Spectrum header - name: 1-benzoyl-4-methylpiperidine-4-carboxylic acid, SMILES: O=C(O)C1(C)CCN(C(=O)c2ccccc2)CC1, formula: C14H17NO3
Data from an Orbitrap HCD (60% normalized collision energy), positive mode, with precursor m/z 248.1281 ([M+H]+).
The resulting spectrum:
{"data": [[53.0384,4],[77.0384,13],[95.0489,63],[105.0336,100]]}
